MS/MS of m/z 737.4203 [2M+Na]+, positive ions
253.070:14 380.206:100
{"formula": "C19H27N5O2", "smiles": "COc1ccc(Cn2cnc(NC(=O)N3CC(C)CCCC3C)n2)cc1", "instrument": "Bruker timsTOF Pro 2", "collision_energy": "60 eV", "ccs": "265.3"}
